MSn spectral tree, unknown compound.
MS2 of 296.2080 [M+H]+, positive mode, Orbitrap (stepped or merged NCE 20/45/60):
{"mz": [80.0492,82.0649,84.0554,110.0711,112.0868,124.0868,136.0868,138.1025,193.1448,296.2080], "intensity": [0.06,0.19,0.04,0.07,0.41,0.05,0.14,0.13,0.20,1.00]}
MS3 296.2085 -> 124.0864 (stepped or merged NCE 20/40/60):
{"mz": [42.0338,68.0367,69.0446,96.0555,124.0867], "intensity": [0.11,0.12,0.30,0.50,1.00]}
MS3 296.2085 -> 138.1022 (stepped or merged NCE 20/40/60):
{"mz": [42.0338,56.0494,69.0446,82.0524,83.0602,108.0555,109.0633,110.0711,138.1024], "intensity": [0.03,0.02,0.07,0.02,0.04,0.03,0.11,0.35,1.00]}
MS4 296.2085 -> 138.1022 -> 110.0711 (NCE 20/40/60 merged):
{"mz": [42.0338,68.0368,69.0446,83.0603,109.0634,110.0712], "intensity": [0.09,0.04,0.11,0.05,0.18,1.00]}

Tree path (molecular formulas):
C14H26N5O2+ -(C8H16N2O2)-> C6H10N3+
C14H26N5O2+ -(C7H14N2O2)-> C7H12N3+ -(C2H4)-> C5H8N3+
{"formula": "C14H25N5O2", "smiles": "CCn1ccnc1N1CCN(CC(=O)NCCOC)CC1"}
